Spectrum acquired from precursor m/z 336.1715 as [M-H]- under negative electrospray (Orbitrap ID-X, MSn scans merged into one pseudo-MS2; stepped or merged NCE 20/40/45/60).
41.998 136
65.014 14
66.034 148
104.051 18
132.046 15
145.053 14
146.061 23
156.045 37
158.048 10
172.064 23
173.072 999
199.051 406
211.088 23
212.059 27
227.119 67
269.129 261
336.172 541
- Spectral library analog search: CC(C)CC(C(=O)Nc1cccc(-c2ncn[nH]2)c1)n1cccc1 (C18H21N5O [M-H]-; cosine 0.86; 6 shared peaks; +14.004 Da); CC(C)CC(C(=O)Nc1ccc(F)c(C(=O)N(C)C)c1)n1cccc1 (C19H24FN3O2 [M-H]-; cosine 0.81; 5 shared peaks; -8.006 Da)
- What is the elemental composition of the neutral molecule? C20H23N3O2
- Tentative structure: Cc1cc(=O)[nH]c2cc(NC(=O)C(CC(C)C)n3cccc3)ccc12
